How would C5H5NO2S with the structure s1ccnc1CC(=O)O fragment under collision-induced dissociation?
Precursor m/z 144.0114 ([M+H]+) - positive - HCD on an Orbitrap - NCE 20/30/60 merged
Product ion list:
98.0056 100
144.0112 52
54.0336 30
116.0162 27
57.9870 7
44.9792 4
